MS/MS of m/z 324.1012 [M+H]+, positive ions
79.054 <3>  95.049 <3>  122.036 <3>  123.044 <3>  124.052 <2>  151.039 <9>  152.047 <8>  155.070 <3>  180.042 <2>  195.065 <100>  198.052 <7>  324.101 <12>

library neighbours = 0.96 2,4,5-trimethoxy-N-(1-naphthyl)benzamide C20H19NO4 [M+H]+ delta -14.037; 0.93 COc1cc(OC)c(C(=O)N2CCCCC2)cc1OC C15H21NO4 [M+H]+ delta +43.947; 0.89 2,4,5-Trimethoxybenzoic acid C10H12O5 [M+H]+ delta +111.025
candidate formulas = C14H17N3O4S (-0.2 ppm), C11H21ClF3NO2S (+1.7 ppm), C9H20F2NO7P (-1.9 ppm); 32 CHNOPSFCl formulas within 5 ppm
formula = C14H17N3O4S
fragments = 195.065 C10H11O4+; 152.047 C8H8O3+; 151.039 C8H7O3+
smiles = c1c(OC)c(OC)cc(C(=O)Nc2nnc(CC)s2)c1OC
instrument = Orbitrap ID-X
collision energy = merged NCE 20/30/60
